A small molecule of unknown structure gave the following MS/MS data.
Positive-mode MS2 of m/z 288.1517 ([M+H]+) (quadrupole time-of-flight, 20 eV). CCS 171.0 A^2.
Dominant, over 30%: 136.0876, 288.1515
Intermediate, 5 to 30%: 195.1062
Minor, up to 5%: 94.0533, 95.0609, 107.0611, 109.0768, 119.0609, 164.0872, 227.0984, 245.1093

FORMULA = C16H18FN3O
SMILES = Cc1cc(C2CN(Cc3ncccn3)CCO2)ccc1F
NAME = 2-(4-fluoro-3-methylphenyl)-4-[(pyrimidin-2-yl)methyl]morpholine
